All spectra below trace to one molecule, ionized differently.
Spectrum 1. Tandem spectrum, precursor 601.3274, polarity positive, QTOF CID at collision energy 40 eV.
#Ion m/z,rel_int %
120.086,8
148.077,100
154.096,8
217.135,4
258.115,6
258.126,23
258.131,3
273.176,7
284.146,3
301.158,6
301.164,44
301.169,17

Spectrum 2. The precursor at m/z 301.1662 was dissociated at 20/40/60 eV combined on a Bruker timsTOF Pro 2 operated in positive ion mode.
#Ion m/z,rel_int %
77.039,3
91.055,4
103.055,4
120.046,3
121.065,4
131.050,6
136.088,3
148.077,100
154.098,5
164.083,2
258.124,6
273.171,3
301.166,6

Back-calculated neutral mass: 300.1601 from 601.3274 as [2M+H]+, 300.1589 from 301.1662 as [M+H]+.
Assigned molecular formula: C16H20N4O2. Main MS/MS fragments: from the [M+H]+ precursor, 258.124 C14H16N3O2+, 154.098 C7H12N3O+, 148.077 C9H10NO+, 131.050 C9H7O+, 91.055 C7H7+. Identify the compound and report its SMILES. CCN(C(=O)C1NCCOc2ccccc21)c1cnn(C)c1.
